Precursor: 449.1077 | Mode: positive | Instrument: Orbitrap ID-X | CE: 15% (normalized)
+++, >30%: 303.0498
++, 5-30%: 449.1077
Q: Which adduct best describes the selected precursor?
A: [M+H]+
Q: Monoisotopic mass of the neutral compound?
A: 448.1006
Q: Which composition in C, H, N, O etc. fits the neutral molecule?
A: C21H20O11
Q: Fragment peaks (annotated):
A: 303.0498 C15H11O7+
Q: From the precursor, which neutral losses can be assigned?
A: C6H10O4 (an anhydro-deoxyhexose) to 303.0498
Q: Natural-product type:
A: Shikimates and Phenylpropanoids; Flavonoids; Flavonols
Q: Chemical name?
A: Vincetoxicoside B
Q: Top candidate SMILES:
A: CC1OC(Oc2cc(O)c3c(=O)c(O)c(-c4ccc(O)c(O)c4)oc3c2)C(O)C(O)C1O
